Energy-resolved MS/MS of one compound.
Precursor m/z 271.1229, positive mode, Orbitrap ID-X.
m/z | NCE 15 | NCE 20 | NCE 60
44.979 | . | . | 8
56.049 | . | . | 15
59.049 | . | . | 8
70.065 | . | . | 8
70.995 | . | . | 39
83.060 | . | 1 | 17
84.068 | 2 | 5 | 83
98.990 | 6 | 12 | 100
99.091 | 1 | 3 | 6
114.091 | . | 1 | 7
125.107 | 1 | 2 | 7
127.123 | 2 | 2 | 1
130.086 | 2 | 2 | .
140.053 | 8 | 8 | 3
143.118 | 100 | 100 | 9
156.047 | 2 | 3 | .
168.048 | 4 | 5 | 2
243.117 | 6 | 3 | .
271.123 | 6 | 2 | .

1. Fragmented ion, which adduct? [M+H]+
2. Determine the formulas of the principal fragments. 143.118 C7H15N2O+, 84.068 C4H8N2+, 83.060 C4H7N2+, 56.049 C3H6N+
3. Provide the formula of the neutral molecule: C11H18N4O2S
4. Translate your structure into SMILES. Cc1nnsc1C(=O)N1CCN(CC(C)O)CC1
